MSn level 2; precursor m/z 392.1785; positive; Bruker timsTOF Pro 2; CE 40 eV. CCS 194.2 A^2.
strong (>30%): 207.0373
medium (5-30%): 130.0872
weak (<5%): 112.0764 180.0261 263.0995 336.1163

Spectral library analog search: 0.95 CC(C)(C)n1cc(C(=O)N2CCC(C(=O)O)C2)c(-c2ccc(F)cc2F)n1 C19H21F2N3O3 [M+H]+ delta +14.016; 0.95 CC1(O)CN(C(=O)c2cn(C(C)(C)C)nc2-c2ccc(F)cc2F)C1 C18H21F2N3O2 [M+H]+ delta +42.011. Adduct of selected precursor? [M+H]+. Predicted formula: C20H23F2N3O3. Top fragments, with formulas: 207.0373 C10H5F2N2O+, 130.0872 C6H12NO2+. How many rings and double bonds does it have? 10. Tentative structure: CC(C)(C)n1cc(C(=O)N2CCC(C(=O)O)CC2)c(-c2ccc(F)cc2F)n1.
